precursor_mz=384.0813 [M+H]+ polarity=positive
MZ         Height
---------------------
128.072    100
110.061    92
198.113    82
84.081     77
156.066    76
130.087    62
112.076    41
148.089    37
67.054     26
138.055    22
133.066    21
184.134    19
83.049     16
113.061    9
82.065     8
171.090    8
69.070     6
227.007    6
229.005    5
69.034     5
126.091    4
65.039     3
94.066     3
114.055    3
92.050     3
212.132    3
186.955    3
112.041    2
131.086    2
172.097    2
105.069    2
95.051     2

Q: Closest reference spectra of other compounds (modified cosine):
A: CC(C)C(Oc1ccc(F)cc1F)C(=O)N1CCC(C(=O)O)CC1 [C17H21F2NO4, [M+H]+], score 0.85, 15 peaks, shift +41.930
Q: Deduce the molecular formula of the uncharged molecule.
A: C17H22BrNO4
Q: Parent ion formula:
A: C17H23BrNO4+
Q: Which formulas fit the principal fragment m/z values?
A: 198.113 C10H16NO3+, 156.066 C7H10NO3+, 128.072 C6H10NO2+, 110.061 C6H8NO+, 84.081 C5H10N+
Q: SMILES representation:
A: CC(C)C(Oc1ccccc1Br)C(=O)N1CCC(C(=O)O)CC1
Q: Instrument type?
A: Bruker timsTOF Pro 2
Q: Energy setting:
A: 40 eV
Q: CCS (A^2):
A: 177.8
